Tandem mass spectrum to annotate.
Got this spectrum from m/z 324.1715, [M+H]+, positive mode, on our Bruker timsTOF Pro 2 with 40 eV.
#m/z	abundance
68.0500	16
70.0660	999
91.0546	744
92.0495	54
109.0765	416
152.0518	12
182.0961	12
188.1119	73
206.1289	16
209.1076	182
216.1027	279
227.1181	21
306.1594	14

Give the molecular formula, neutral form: C19H21N3O2. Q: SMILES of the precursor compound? Cc1cccc(NC(=O)C2CCCN2C(=O)Cc2ccccc2)n1.
